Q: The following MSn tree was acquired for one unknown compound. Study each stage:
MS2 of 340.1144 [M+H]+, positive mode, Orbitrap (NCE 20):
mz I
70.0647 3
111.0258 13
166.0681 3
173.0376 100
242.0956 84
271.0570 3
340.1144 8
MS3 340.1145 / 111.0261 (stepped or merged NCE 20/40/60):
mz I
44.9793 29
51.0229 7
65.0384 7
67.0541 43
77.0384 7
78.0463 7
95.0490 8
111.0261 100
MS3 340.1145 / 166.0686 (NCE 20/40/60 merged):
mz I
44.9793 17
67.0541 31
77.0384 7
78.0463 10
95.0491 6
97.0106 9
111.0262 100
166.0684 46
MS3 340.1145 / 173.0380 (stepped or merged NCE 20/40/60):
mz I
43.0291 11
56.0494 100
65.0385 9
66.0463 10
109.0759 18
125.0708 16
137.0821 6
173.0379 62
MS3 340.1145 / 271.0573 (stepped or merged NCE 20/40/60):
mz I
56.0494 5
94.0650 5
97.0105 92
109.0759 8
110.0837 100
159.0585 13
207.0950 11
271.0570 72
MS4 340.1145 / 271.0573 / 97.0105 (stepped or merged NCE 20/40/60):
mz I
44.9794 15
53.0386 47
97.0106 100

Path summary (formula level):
C15H22N3O2S2+, minus C9H15N3O2S gives C6H7S+
C15H22N3O2S2+, minus C6H10N2O2S gives C9H12NS+
C15H22N3O2S2+, minus C9H13NS gives C6H9N2O2S+
formula: C15H21N3O2S2
smiles: Cc1nn(C)c(C)c1S(=O)(=O)N(CCc1cccs1)C1CC1
